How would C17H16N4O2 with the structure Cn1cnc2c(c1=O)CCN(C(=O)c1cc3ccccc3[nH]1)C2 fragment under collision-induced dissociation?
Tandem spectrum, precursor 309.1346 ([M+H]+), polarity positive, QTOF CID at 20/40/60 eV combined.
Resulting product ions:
309.1354 13 C17H17N4O2+
192.0777 100 C9H10N3O2+
166.0987 2 C8H12N3O+
149.0715 29 C8H9N2O+
144.0450 23 C9H6NO+
116.0498 10 C8H6N+
108.0448 8 C6H6NO+
92.0497 21
89.0386 11
80.0496 9
65.0387 7
